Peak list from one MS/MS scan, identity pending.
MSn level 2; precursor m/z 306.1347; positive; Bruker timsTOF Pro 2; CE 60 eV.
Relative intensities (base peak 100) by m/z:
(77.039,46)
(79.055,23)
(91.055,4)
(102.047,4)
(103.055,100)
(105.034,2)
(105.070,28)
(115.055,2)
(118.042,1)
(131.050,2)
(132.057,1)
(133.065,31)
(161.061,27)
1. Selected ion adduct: [M+H]+
2. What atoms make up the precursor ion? C16H20NO5+
3. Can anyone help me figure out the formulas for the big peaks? 161.061 C10H9O2+, 133.065 C9H9O+, 105.070 C8H9+, 103.055 C8H7+, 102.047 C8H6+, 91.055 C7H7+, 79.055 C6H7+, 77.039 C6H5+
4. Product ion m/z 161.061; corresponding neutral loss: C6H11NO3
5. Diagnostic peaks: 105.034 = benzoyl; 91.055 = benzyl/tropylium; 77.039 = phenyl
6. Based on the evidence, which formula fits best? C16H19NO5
7. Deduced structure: CC1CN(C(=O)c2ccc3c(c2)CCOC3)CC(C(=O)O)O1
8. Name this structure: rac-(2R,6R)-4-(3,4-dihydro-1H-2-benzopyran-6-carbonyl)-6-methylmorpholine-2-carboxylic acid
